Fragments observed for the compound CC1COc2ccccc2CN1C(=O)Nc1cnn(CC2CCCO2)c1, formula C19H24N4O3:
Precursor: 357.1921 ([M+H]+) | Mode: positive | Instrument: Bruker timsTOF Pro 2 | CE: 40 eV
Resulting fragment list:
> 67.0544=9
> 85.0650=24
> 107.0495=12
> 110.0353=9
> 119.0858=5
> 122.0357=4
> 135.0811=10
> 147.0810=8
> 164.1077=19
> 194.0933=100
> 251.1509=18
CCS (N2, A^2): 191.4
